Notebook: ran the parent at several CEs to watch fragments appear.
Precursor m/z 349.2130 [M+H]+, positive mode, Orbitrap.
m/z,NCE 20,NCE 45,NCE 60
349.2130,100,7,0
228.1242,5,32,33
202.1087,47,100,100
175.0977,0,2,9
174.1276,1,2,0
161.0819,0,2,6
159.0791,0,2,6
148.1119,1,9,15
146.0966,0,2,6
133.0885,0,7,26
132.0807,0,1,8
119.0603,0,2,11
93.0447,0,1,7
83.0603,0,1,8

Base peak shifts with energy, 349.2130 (C20H25N6+) first, then 202.1087 (C10H12N5+) at the top of the ramp.
fragments	228.1242 C12H14N5+; 202.1087 C10H12N5+; 148.1119 C10H14N+; 133.0885 C9H11N+; 119.0603 C7H7N2+
formula	C20H24N6
smiles	Cc1cnn(-c2cc(N3CCN(c4cccc(C)c4C)CC3)ncn2)c1
name	4-[4-(2,3-dimethylphenyl)piperazin-1-yl]-6-(4-methyl-1H-pyrazol-1-yl)pyrimidine
